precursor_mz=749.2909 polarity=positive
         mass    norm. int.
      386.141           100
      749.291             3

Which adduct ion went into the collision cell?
[2M+Na]+
Monoisotopic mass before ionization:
363.1504
Provide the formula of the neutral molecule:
C19H25NO4S
MS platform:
Bruker timsTOF Pro 2
Energy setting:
20 eV
Collision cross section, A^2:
252.5
